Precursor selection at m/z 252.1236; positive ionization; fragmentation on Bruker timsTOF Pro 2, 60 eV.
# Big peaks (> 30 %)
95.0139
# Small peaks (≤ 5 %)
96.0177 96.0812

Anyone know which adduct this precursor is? [M+H]+. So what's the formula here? C13H17NO4. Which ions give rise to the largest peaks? 95.0139 C5H3O2+. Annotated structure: COC(=O)C1CCN(C(=O)c2ccoc2)CC1C.
